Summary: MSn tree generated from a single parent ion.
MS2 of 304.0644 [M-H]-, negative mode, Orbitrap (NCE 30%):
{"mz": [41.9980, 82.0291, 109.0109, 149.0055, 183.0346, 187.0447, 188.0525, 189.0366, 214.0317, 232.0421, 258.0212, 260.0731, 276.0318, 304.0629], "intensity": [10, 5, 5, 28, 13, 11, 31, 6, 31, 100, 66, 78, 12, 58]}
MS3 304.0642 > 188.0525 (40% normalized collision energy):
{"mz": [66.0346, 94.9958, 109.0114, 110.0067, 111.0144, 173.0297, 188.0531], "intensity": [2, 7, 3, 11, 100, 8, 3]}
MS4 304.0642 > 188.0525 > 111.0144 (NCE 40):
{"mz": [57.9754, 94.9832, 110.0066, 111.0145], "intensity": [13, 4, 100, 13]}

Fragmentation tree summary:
C15H14NO4S- -(C4H4O4)-> C11H10NS- -(C6H5)-> C5H5NS-
{"formula": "C15H15NO4S", "smiles": "CCOC(=O)c1c(C)[nH]c(=O)c(Sc2ccccc2)c1O"}
